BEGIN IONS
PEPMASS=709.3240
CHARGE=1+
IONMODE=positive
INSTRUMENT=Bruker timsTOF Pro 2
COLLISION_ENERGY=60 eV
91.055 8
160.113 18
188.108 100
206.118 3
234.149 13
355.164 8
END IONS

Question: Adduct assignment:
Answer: [2M+H]+
Question: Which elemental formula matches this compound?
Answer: C20H22N2O4
Question: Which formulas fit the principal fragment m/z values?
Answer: 355.164 C20H23N2O4+, 206.118 C12H16NO2+, 188.108 C12H14NO+, 160.113 C11H14N+, 91.055 C7H7+
Question: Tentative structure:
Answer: CCOc1ncccc1C(=O)OCc1ccc(C(=O)N2CCCC2)cc1
Question: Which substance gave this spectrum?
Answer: [4-(pyrrolidine-1-carbonyl)phenyl]methyl 2-ethoxypyridine-3-carboxylate
